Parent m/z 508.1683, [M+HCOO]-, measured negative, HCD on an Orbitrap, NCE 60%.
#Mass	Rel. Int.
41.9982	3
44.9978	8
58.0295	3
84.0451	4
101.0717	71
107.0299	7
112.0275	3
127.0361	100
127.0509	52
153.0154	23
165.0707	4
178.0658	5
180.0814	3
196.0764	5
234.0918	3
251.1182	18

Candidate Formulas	C20H24F2N7O2P (+0.8 ppm), C16H29F3N3O7P (+1.2 ppm), C26H23F2N3O3 (-1.4 ppm), C17H26FN5O9 (-2.9 ppm), C16H33NO12S (-4.9 ppm); 118 CHNOPSFCl formulas within 5 ppm
Formula	C26H23F2N3O3
Class	Amino acids, peptides, and analogues
Groups	amide; lactam; benzene ring; aryl fluoride
Smiles	CC(NC(=O)Cc1cc(F)cc(F)c1)C(=O)NC1C(=O)N(C)c2ccccc2-c2ccccc21
